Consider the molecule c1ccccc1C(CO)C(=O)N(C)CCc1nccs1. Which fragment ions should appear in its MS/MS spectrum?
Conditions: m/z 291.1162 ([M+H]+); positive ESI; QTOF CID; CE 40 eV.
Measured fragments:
mzs: [77.039, 79.055, 100.022, 103.055, 105.070, 112.022, 121.065, 134.097]
intensities: [7, 6, 63, 55, 10, 100, 17, 14]
annotation: ["C6H5+", "C6H7+", "C4H6NS+", "C8H7+", "C8H9+", "C5H6NS+", "C8H9O+", "C9H12N+"]
Collision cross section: 165.8
